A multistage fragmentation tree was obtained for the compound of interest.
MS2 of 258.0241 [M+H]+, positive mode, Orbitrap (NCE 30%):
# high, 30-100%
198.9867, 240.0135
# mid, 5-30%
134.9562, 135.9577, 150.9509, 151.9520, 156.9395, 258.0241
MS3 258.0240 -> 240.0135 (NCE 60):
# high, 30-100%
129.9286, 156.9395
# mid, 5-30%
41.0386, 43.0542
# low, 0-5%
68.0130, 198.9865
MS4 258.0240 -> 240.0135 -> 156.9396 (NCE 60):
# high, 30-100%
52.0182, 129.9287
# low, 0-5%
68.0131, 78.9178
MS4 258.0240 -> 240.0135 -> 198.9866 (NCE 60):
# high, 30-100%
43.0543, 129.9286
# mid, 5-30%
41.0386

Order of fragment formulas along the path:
C9H13BrN3O+ -(H2O)-> C9H11BrN3+ -(C5H9N)-> C4H2BrN2+
C9H13BrN3O+ -(H2O)-> C9H11BrN3+ -(C2H3N)-> C7H8BrN2+
What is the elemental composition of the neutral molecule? C9H12BrN3O
Resolved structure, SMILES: c1(C(=O)NC)nc(C(C)C)ncc1Br
